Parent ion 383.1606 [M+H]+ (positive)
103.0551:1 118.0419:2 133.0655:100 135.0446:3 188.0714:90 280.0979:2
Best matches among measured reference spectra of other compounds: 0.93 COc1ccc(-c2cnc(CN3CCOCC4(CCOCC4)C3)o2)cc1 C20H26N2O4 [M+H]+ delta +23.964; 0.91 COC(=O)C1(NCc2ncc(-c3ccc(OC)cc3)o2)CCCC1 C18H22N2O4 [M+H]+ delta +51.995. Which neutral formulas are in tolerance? C21H22N2O5 (+1.2 ppm), C15H24F2N2O7 (-4.8 ppm), C12H27ClF3N4O2P (+5.5 ppm), C18H32ClFOS2 (-8.9 ppm), C23H24FO2P (+9.2 ppm); 110 CHNOPSFCl formulas within 10 ppm. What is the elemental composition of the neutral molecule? C21H22N2O5. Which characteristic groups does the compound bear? amide; alcohol; methoxy; benzene ring. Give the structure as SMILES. COc1ccc(-c2cnc(COc3cccc(C(=O)NCC(C)O)c3)o2)cc1. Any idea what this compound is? N-(2-hydroxypropyl)-3-{[5-(4-methoxyphenyl)-1,3-oxazol-2-yl]methoxy}benzamide. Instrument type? Bruker timsTOF Pro 2. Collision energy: 40 eV. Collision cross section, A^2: 197.3.
